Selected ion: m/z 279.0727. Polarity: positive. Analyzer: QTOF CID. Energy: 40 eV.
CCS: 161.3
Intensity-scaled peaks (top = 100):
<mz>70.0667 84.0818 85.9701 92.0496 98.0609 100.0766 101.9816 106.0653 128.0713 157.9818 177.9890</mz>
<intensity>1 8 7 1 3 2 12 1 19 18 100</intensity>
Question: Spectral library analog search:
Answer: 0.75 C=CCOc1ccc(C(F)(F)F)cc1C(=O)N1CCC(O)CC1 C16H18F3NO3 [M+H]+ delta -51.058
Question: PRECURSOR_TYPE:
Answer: [M+H]+
Question: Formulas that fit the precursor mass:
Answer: C11H10N4O5 (+1.1 ppm), C9H12F2N4O2S (+1.9 ppm), C13H17Cl2FO (+4.9 ppm), C7H16ClFN2O6 (-9.6 ppm); 40 CHNOPSFCl formulas within 10 ppm
Question: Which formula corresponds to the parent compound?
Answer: C9H12F2N4O2S
Question: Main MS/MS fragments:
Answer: 177.9890 C4H2F2N3OS+; 157.9818 C4HFN3OS+; 128.0713 C6H10NO2+; 84.0818 C5H10N+
Question: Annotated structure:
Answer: CCC1(O)CN(C(=O)Nc2nnc(C(F)F)s2)C1
